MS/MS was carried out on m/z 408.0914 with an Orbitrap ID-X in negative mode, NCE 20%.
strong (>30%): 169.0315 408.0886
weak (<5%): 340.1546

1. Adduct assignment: [M-H]-
2. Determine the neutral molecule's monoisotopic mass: 409.0984
3. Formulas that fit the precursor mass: C22H19NO5S (+0.7 ppm), C12H23ClF2N3O6P (+1.4 ppm), C16H25Cl2N3O3S (-1.7 ppm), C14H19Cl2F2N7O (-2.3 ppm), C16H22Cl2FN3O4 (+3.8 ppm); 96 CHNOPSFCl formulas within 5 ppm
4. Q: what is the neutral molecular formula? C22H19NO5S
5. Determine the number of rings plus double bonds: 14
6. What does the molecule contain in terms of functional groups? carboxylic acid; aniline nitrogen; sulfonamide; benzene ring; furan
7. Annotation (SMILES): CCc1ccc(S(=O)(=O)Nc2cc3c(C(=O)O)c(C)oc3c3ccccc23)cc1
